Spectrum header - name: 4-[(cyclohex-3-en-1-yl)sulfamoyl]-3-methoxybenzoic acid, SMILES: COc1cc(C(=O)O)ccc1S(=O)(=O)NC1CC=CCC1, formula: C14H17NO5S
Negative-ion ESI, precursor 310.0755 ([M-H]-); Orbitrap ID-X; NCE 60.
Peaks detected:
63.962   100 = O2S-; 160.044   95 = C6H10NO2S-; 64.970   55 = HO2S-; 91.019   16 = C6H3O-; 174.023   6 = C6H8NO3S-; 159.036   6 = C6H9NO2S-
251.063   5 = C12H13NO3S-; 139.994   4 = C6H4O2S-; 89.027   3; 283.053   3 = C12H13NO5S-; 90.035   3; 56.980   2
